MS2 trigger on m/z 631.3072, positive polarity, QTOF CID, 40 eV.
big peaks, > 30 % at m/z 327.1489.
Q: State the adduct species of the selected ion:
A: [2M+Na]+
Q: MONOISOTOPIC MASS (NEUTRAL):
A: 304.1587
Q: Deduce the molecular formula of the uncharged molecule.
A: C17H21FN2O2
